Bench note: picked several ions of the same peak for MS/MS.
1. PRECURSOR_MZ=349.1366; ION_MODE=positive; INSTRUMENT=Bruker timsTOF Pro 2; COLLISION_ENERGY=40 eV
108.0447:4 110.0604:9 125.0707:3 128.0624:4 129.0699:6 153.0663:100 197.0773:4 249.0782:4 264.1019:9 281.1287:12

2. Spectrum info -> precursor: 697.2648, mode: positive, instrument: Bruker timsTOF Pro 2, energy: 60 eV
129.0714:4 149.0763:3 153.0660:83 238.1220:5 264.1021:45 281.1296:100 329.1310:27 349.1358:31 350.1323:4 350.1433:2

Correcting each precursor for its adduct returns 348.1293 from 349.1366 as [M+H]+, 348.1288 from 697.2648 as [2M+H]+.
Which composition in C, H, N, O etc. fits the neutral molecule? C18H18F2N2O3. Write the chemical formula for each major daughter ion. from the [M+H]+ precursor, 281.1287 C17H17N2O2+; 264.1019 C17H14NO2+; 153.0663 C7H9N2O2+; 129.0699 C10H9+; 110.0604 C6H8NO+. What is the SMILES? Cn1ccc(C(=O)NC2CCCc3cc(OC(F)F)ccc32)cc1=O. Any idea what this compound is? N-[6-(difluoromethoxy)-1,2,3,4-tetrahydronaphthalen-1-yl]-1-methyl-2-oxo-1,2-dihydropyridine-4-carboxamide.
